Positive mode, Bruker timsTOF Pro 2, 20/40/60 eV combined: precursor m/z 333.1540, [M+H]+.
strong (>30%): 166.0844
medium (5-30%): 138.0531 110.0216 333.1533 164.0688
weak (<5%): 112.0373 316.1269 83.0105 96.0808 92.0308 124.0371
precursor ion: C14H20F3N4O2+
formula: C14H19F3N4O2
rdbe: 6
smiles: COc1ncc(NC2CCN(CC(F)(F)F)CC2)cc1C(N)=O
